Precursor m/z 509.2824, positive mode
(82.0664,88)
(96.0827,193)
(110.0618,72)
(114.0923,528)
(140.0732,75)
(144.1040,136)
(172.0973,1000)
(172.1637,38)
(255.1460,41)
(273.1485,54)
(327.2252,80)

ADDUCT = [2M+H]+
FORMULA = C11H18N4O3
PRECURSOR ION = C22H37N8O6+
SMILES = COCC1(C(=O)O)CCCN1Cc1cnnn1C
INSTRUMENT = Bruker timsTOF Pro 2
COLLISION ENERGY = 60 eV
CCS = 211.2
